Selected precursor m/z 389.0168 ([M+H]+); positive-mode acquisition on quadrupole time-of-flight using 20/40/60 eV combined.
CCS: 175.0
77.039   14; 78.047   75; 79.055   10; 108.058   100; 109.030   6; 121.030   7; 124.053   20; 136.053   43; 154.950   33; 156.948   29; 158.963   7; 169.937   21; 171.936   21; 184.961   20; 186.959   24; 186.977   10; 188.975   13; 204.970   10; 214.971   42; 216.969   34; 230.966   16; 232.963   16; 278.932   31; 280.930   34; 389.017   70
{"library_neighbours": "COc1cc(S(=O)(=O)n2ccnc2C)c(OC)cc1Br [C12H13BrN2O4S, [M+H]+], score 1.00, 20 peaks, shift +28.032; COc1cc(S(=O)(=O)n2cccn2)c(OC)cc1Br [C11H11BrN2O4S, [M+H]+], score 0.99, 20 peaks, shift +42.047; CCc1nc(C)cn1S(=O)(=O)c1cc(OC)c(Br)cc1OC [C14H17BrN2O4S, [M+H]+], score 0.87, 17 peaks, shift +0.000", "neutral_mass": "388.0092", "formula": "C14H17BrN2O4S", "smiles": "COc1cc(S(=O)(=O)n2ccnc2C(C)C)c(OC)cc1Br"}
